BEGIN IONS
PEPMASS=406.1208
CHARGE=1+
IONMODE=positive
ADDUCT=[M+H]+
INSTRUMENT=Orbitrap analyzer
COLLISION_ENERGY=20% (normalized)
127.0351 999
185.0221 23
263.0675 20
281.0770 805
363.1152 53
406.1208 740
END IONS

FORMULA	C19H17F2N3O5
SMILES	CC1COC2Cn3cc(C(=O)NCc4ccc(F)cc4F)c(=O)c(O)c3C(=O)N12
NAME	Cabotegravir
